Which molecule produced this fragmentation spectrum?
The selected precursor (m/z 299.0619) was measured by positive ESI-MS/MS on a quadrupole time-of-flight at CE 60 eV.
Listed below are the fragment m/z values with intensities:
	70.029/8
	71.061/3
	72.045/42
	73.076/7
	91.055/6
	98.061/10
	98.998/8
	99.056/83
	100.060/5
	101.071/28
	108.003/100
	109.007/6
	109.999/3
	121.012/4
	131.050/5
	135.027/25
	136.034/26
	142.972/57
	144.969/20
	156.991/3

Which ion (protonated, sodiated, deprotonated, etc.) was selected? [M+H]+
What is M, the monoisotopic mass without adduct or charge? 298.0543
Determine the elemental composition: C13H15ClN2O2S
What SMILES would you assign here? O=C1CN(C(=O)CCSc2ccccc2Cl)CCN1
